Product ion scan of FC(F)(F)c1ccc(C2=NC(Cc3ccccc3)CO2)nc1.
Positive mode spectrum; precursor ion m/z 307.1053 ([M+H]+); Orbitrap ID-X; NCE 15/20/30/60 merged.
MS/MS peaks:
307.1051 100 C16H14F3N2O+
191.0424 7 C7H6F3N2O+
173.0321 8 C7H4F3N2+
164.0318 13
117.0696 45 C9H9+
115.0542 16 C9H7+
105.0697 6 C8H9+
91.0541 68 C7H7+
